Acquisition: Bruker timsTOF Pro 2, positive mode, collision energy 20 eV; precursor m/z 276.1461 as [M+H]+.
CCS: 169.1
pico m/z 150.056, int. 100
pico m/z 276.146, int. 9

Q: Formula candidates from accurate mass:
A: C13H17N5O2 (+2.2 ppm), C11H22N3O3P (-3.8 ppm), C12H22ClN3O2 (-4.5 ppm); 11 CHNOPSFCl formulas within 10 ppm
Q: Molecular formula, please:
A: C13H17N5O2
Q: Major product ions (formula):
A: 150.056 C8H8NO2+
Q: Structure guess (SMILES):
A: CCc1nc(CNC(=O)c2ccc(C)nc2OC)n[nH]1
